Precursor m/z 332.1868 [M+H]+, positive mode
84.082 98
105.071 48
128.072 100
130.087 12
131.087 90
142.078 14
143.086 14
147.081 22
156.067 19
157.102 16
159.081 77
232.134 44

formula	C19H25NO4
fragments	159.081 C11H11O+; 131.087 C10H11+; 128.072 C6H10NO2+; 105.071 C8H9+; 84.082 C5H10N+
rdbe	8
groups	carboxylic acid; amide; benzene ring; pyrrolidine
smiles	Cc1ccc(C2OCCCC2C(=O)N2CCC(C)(C(=O)O)C2)cc1
instrument	Bruker timsTOF Pro 2
collision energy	40 eV
ccs	180.7
